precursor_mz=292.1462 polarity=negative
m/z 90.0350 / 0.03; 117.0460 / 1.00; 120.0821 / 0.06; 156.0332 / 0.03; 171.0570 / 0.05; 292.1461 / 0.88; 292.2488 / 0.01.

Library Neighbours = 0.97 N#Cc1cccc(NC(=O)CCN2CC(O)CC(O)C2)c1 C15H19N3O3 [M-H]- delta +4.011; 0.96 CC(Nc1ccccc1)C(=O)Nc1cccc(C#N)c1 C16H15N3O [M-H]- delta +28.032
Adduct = [M-H]-
Neutral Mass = 293.1528
Candidate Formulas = C18H19N3O (+2.3 ppm), C8H17F2N9O (+3.6 ppm), C8H20FN9S (-4.0 ppm), C13H19F4N3 (+6.7 ppm); 16 CHNOPSFCl formulas within 10 ppm
Formula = C18H19N3O
Fragments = 171.0570 C10H7N2O-; 120.0821 C8H10N-; 117.0460 C7H5N2-
Smiles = Cc1cc(C)cc(NC(C)C(=O)Nc2cccc(C#N)c2)c1
Name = N-(3-cyanophenyl)-2-[(3,5-dimethylphenyl)amino]propanamide
Instrument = Bruker timsTOF Pro 2
Collision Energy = 20/40/60 eV combined
Ccs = 181.1
